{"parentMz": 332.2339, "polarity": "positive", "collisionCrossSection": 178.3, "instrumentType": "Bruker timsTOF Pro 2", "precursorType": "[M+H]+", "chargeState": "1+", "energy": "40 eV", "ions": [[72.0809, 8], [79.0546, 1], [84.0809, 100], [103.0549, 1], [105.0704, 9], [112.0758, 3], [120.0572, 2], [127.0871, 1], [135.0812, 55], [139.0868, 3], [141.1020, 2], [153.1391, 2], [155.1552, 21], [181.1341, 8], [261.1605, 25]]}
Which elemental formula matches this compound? C19H29N3O2. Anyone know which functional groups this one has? methoxy; tertiary amine; urea; benzene ring; pyrrolidine. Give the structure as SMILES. C1CCCN1CC1CCCN1C(=O)NCCc1ccccc1OC.
